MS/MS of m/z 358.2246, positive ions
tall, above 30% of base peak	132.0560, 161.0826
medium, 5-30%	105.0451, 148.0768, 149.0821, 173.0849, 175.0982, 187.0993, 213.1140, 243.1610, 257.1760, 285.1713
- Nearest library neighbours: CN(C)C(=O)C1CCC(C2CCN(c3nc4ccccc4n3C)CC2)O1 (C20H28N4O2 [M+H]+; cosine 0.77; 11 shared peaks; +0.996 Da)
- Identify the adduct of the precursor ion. [M+H]+
- Formula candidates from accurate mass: C19H27N5O2 (+2.4 ppm), C15H32FNO7 (+2.9 ppm), C19H32FNO2S (+9.9 ppm); 29 CHNOPSFCl formulas within 10 ppm
- Which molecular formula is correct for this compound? C19H27N5O2
- Exercise: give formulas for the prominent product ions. 285.1713 C16H21N4O+, 257.1760 C15H21N4+, 243.1610 C14H19N4+, 187.0993 C10H11N4+, 175.0982 C9H11N4+, 161.0826 C8H9N4+, 148.0768 C9H10NO+, 132.0560 C7H6N3+
- Groups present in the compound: amide, piperidine, pyrimidine
- Can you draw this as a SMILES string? Cc1nc(N2CCC(C3CCC(C(=O)N(C)C)O3)CC2)c2cc[nH]c2n1
- Which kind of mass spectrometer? Bruker timsTOF Pro 2
- CE: 60 eV
- CCS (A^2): 180.8
